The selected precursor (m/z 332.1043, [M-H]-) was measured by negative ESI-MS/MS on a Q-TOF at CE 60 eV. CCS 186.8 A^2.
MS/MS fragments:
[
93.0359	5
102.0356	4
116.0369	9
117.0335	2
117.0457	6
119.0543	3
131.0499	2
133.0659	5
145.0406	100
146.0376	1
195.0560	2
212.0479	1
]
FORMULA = C19H15N3O3
SMILES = Cc1c(CNC(=O)c2nc3ccccc3c(=O)[nH]2)oc2ccccc12
NAME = N-[(3-methyl-1-benzofuran-2-yl)methyl]-4-oxo-3,4-dihydroquinazoline-2-carboxamide
